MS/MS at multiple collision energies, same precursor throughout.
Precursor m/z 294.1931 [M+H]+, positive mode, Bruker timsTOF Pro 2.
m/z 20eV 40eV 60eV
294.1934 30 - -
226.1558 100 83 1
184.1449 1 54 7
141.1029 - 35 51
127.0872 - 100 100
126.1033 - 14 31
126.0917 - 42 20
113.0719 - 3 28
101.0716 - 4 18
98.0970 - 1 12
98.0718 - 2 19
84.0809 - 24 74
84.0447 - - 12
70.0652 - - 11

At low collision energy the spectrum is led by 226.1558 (C11H20N3O2+); at high energy, 127.0872 (C6H11N2O+) takes over.
1. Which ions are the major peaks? 226.1558 C11H20N3O2+; 184.1449 C9H18N3O+; 141.1029 C7H13N2O+; 127.0872 C6H11N2O+; 126.1033 C6H12N3+; 126.0917 C7H12NO+; 113.0719 C5H9N2O+; 101.0716 C4H9N2O+
2. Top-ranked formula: C14H23N5O2
3. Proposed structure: C(=O)(NC(C)Cn1ccnc1)N1CCCN(C(C)=O)CC1
